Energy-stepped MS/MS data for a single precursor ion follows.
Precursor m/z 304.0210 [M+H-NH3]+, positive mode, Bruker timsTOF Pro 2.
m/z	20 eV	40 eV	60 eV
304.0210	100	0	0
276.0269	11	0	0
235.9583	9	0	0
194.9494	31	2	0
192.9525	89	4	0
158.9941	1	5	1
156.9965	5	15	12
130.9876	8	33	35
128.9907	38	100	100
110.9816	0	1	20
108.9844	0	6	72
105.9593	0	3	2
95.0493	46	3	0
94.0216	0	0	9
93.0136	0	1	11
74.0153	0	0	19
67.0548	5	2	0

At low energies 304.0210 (C12H12ClFNO3S+) dominates the spectrum; 128.9907 (C6H3ClF+) does so at high energies.
Give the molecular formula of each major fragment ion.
276.0269 C11H12ClFNO2S+; 192.9525 C6H3ClFO2S+; 156.9965 C6H5O3S+; 128.9907 C6H3ClF+; 108.9844 C6H2Cl+; 95.0493 C6H7O+; 93.0136 C6H2F+; 74.0153 C6H2+
Determine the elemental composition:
C12H14ClFN2O3S
Structure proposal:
c1c(F)cc(Cl)cc1S(=O)(=O)NCC1(CC(N)=O)CC1
